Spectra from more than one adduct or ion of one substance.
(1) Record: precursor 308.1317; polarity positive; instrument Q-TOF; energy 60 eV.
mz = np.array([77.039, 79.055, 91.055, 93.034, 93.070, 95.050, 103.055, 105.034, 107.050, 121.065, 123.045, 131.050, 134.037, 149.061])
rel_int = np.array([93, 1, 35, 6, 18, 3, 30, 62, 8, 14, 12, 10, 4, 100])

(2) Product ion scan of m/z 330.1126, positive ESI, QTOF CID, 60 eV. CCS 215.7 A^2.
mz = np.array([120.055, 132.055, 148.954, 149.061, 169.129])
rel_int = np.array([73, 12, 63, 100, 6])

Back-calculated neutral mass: 307.1244 from 308.1317 as [M+H]+; 307.1234 from 330.1126 as [M+Na]+.
1. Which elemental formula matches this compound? C16H21NO3S
2. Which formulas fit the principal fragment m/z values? from the [M+H]+ precursor, 149.061 C9H9O2+, 105.034 C7H5O+, 103.055 C8H7+, 91.055 C7H7+, 77.039 C6H5+
3. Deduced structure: O=C(CSCc1cccc2c1OCCO2)NC1CCCC1
4. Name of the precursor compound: N-cyclopentyl-2-{[(2,3-dihydro-1,4-benzodioxin-5-yl)methyl]sulfanyl}acetamide
